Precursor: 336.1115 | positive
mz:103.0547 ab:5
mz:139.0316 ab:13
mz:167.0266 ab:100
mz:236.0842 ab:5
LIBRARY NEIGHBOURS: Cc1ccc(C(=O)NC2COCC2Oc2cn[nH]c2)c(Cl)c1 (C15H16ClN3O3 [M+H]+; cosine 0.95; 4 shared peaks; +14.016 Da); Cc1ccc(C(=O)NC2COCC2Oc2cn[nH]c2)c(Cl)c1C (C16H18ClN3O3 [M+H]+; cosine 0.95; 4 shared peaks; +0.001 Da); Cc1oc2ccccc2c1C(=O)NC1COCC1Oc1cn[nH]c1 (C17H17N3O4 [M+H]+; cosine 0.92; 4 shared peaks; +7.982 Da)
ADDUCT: [M+H]+
FORMULA: C16H18ClN3O3
FRAGMENTS: 236.0842 C13H15ClNO+, 167.0266 C9H8ClO+, 139.0316 C8H8Cl+
SMILES: Cc1cc(Cl)c(C(=O)NC2COCC2Oc2cn[nH]c2)cc1C
NAME: 2-chloro-4,5-dimethyl-N-[(3S,4S)-4-(1H-pyrazol-4-yloxy)oxolan-3-yl]benzamide
INSTRUMENT: Bruker timsTOF Pro 2
COLLISION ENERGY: 40 eV
CCS: 174.2
